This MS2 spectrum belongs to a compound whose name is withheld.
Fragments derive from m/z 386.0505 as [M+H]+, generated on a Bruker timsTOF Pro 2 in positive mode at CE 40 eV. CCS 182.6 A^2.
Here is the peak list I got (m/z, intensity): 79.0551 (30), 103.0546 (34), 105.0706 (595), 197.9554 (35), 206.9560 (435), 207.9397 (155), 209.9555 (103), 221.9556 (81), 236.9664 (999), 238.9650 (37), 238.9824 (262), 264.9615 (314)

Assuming [M+H]+, what neutral mass results? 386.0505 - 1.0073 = 385.0432 Da.
The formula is C18H16BrN3O2 (+1.6 ppm, RDBE 12).
Assigned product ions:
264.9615 C10H6BrN2O2+, loss of C8H11N
238.9824 C9H8BrN2O+, loss of C9H9NO
236.9664 C9H6BrN2O+, loss of C9H11NO
221.9556 C9H5BrNO+, loss of C9H12N2O
207.9397 C8H3BrNO+, loss of C10H14N2O
206.9560 C8H4BrN2+, loss of C10H13NO2
105.0706 C8H9+, loss of C10H8BrN3O2
What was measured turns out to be O=C(Cc1nc2ccc(Br)cc2c(=O)[nH]1)NCCc1ccccc1, i.e. C18H16BrN3O2.
Isomers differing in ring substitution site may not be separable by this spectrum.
